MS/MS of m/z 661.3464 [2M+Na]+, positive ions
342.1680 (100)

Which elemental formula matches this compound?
C18H25NO4
How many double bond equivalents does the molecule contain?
7
Instrument:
Bruker timsTOF Pro 2
Collision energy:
stepped 20/40/60 eV
Collision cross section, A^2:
253.9
